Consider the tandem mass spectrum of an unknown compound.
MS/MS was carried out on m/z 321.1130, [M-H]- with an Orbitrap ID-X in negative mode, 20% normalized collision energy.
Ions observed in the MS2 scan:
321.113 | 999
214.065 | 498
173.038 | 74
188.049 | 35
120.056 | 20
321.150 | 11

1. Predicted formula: C13H18N6O2S
2. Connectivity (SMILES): Cc1nn(C)c(C)c1S(=O)(=O)NC1CN(c2cnccn2)C1
3. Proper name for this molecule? 1,3,5-trimethyl-N-[1-(pyrazin-2-yl)azetidin-3-yl]-1H-pyrazole-4-sulfonamide
